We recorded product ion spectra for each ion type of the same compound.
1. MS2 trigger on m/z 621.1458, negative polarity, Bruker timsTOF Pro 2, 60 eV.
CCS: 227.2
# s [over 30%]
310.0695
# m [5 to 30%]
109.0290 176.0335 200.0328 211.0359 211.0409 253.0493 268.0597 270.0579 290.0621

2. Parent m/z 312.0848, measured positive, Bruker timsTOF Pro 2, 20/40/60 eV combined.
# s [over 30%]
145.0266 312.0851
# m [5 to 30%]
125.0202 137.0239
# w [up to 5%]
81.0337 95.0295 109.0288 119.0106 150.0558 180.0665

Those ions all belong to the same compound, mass 311.0765 from 621.1458 as [2M-H]-, 311.0775 from 312.0848 as [M+H]+.
FORMULA	C15H12F3NO3
FRAGMENTS	from the [2M-H]- precursor, 310.0695 C15H11F3NO3-, 268.0597 C13H9F3NO2-, 200.0328 C9H5F3NO-, 109.0290 C6H5O2-
SMILES	CN(Cc1cc(F)c(F)c(F)c1)C(=O)c1cc(O)cc(O)c1
